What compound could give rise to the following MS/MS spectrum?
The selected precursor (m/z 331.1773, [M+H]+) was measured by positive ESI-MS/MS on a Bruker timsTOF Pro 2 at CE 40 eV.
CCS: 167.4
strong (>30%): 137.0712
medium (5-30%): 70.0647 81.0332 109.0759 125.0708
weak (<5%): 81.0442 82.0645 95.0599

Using [M+H]+, the arithmetic 331.1773 - 1.0073 gives 330.1700 Da for M.
Within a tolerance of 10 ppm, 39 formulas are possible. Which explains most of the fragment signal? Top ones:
C10H22N10OS +0.4 ppm, 100%
C14H23FN4O4 -0.9 ppm, 100%
C17H22N4O3 +2.5 ppm, 100%
C15H19FN8 -5.0 ppm, 100%
C22H22N2O -9.7 ppm, 100%
Coverage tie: C17H22N4O3 and C15H19FN8. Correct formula C17H22N4O3, mass error +2.5 ppm, RDBE 9.
Observed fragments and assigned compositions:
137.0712 C7H9N2O+, loss of C10H14N2O2
125.0708 C6H9N2O+, loss of C11H14N2O2
109.0759 C6H9N2+, loss of C11H14N2O3
81.0332 C5H5O+, loss of C12H18N4O2
70.0647 C4H8N+, loss of C13H15N3O3; pyrrolinium (proline/pyrrolidine immonium)
Fragment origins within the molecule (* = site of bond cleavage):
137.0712 *Cc1cnc2n1CCOC2
125.0708 *c1cnc2n1CCOC2
81.0332 *Cc1ccco1
70.0647 *C1CCCN1*
It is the C17H22N4O3 compound drawn as O=C(NCc1ccco1)C1CCCN1Cc1cnc2n1CCOC2.
